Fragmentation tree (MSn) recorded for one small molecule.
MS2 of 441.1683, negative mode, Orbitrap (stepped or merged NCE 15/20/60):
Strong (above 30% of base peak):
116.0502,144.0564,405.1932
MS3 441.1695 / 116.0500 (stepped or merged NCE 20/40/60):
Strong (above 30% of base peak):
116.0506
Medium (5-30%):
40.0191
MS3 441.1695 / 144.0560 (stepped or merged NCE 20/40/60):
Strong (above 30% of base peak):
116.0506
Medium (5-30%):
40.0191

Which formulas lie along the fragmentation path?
C23H26ClN4O3-, minus C15H20ClN3O3 gives C8H6N-
C23H26ClN4O3-, minus C15H20ClNO3 gives C8H6N3-
ADDUCT: [M+Cl]-
FORMULA: C23H26N4O3
SMILES: CCOC(=O)C1=C(C)NC2=C(C(=O)CC(C)(C)C2)C1c1cn(-c2ccccc2)nn1
